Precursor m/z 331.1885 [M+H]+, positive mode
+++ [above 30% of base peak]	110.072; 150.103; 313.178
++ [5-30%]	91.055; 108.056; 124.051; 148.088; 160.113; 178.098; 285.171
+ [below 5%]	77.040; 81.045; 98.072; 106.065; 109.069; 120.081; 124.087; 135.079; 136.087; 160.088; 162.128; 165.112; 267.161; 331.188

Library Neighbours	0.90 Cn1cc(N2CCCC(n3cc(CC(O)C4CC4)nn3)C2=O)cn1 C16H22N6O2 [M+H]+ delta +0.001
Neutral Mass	330.1804
Formula	C16H22N6O2
Fragments	313.178 C16H21N6O+, 150.103 C8H12N3+, 110.072 C5H8N3+
Neutral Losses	H2O (water) to 313.178
Smiles	Cn1ccc(N2CCCC(n3cc(CC(O)C4CC4)nn3)C2=O)n1
Instrument	Bruker timsTOF Pro 2
Collision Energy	stepped 20/40/60 eV
Ccs	185.0
